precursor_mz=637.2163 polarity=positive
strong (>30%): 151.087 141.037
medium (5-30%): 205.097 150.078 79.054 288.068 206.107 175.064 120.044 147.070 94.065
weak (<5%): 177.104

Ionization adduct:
[2M+H]+
Formula:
C16H18N2O3S
Q: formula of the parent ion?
C32H37N4O6S2+
Fragment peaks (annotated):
205.097 C11H13N2O2+, 151.087 C8H11N2O+, 141.037 C7H9OS+, 120.044 C7H6NO+, 94.065 C6H8N+, 79.054 C6H7+
Equivalents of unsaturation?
9
Deduced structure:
CNC(=O)c1cccc(NC(=O)C(C)Sc2ccoc2C)c1
Which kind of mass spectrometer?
Bruker timsTOF Pro 2
CE:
60 eV
CCS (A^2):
242.2
